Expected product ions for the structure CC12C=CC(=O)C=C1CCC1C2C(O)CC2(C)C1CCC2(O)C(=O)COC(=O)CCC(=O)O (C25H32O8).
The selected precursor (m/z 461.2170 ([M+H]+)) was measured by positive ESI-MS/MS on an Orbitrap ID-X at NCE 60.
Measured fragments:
{"ms2": [
  {"MZ": 55.0177, "relInt": 26, "ann": "C3H3O+"},
  {"MZ": 73.0282, "relInt": 33, "ann": "C3H5O2+"},
  {"MZ": 101.0232, "relInt": 76, "ann": "C4H5O3+"},
  {"MZ": 119.0853, "relInt": 29, "ann": "C9H11+"},
  {"MZ": 121.0646, "relInt": 62, "ann": "C8H9O+"},
  {"MZ": 147.0805, "relInt": 100, "ann": "C10H11O+"},
  {"MZ": 171.0805, "relInt": 50, "ann": "C12H11O+"},
  {"MZ": 223.1122, "relInt": 24, "ann": "C16H15O+"}
]}
